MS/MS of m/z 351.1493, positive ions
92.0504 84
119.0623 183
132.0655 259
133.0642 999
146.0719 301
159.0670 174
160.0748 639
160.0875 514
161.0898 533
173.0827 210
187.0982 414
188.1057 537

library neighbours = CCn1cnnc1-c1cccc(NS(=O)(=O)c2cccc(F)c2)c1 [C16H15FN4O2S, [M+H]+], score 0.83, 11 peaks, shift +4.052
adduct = [M+H]+
neutral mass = 350.1413
formula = C16H22N4O3S
fragments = 187.0982 C10H11N4+; 160.0875 C9H10N3+; 146.0719 C8H8N3+
smiles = CCn1cnnc1-c1cccc(NS(=O)(=O)CC2CCCCO2)c1
instrument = Bruker timsTOF Pro 2
collision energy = 60 eV
ccs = 185.3
